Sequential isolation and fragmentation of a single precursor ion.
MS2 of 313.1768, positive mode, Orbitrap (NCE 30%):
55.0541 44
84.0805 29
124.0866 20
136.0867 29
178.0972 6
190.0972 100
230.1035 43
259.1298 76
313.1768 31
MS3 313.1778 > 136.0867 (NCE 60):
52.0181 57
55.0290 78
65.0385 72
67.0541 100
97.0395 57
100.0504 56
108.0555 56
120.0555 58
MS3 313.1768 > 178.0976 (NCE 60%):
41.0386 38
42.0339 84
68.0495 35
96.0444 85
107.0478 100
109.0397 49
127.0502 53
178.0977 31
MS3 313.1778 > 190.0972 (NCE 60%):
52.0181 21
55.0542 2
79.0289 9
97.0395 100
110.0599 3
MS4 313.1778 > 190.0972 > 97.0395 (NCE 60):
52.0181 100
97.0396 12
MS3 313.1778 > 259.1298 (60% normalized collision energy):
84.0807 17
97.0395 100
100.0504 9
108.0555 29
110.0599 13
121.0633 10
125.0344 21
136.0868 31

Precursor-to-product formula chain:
C16H21N6O+ -(C9H11N3O)-> C7H10N3+
C16H21N6O+ -(C7H9N3)-> C9H12N3O+
C16H21N6O+ -(C6H9N3)-> C10H12N3O+
C16H21N6O+ -(C4H6)-> C12H15N6O+
Adduct	[M+H]+
Formula	C16H20N6O
Name	2-{2-[4-(CYCLOPROPYLMETHYL)-4H-1,2,4-TRIAZOL-3-YL]PIPERIDINE-1-CARBONYL}PYRAZINE
Smiles	O=C(c1cnccn1)N1CCCCC1c1nncn1CC1CC1
